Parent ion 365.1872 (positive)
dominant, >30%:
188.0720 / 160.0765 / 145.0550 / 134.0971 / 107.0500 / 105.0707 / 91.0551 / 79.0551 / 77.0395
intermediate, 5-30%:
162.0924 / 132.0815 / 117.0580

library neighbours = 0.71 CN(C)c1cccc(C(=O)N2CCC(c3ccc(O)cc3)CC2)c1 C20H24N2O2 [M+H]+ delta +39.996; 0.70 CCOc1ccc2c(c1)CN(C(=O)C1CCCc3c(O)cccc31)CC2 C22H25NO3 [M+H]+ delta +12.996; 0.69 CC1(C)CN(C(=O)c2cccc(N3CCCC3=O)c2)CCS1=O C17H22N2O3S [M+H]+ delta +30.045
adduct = [M+H]+
formula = C22H24N2O3
smiles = CC1(C)C(=O)Nc2cc(C(=O)NCc3ccccc3OCC3CC3)ccc21
instrument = Bruker timsTOF Pro 2
collision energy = 60 eV
ccs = 198.5
